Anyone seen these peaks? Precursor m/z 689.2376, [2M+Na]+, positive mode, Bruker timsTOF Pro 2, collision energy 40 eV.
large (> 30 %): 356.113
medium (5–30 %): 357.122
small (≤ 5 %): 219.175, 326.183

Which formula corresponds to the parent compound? C17H20ClN3O2.
